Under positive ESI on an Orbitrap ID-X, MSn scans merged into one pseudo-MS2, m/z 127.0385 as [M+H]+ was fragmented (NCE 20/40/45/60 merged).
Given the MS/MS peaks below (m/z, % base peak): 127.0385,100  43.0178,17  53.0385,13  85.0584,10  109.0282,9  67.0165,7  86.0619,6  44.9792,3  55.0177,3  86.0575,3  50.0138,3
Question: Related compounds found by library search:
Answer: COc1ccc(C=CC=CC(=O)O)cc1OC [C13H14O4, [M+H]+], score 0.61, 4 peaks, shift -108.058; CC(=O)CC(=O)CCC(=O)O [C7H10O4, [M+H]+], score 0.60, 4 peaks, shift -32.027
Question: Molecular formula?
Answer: C6H6O3
Question: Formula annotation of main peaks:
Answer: 109.0282 C6H5O2+; 53.0385 C4H5+
Question: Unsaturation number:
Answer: 4
Question: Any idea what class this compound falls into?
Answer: Organoheterocyclic compounds > Pyrans > Pyranones and derivatives
Question: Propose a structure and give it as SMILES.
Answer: c1(=O)ccoc(C)c1O
Question: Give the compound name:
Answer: MALTOL
